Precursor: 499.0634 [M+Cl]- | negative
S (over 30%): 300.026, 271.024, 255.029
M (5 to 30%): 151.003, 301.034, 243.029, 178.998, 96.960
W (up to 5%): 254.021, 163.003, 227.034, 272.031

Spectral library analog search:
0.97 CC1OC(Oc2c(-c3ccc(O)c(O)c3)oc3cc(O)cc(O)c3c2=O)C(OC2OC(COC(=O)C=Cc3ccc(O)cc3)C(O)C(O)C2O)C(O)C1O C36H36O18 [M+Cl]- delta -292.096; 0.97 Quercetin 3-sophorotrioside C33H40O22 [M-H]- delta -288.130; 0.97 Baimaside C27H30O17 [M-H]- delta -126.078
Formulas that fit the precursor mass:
C29H12F4N2 (+0.7 ppm), C18H20N6O5S2 (+0.7 ppm), C20H22Cl2N6OS (-2.8 ppm), C21H20O12 (-3.2 ppm), C25H21Cl2F3O (+4.0 ppm); 204 CHNOPSFCl formulas within 5 ppm
Formula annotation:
C21H20O12
Interpreted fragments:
300.026 C15H8O7-; 271.024 C14H7O6-; 255.029 C14H7O5-; 151.003 C7H3O4-
Key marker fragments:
151.003 = flavonoid A-ring RDA ion (1,3A-)
How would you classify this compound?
Flavonoid glycosides
Predicted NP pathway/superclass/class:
Shikimates and Phenylpropanoids > Flavonoids
Substructures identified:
phenol, alcohol, glycoside, benzene ring
In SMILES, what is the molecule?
O=c1c(OC2OC(CO)C(O)C(O)C2O)c(-c2ccc(O)c(O)c2)oc2cc(O)cc(O)c12
Organisms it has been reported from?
Hypericum perforatum, Malus pumila, Malus domestica, Crataegus monogyna and 1006 more
Instrument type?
Orbitrap ID-X
Which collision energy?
NCE 60
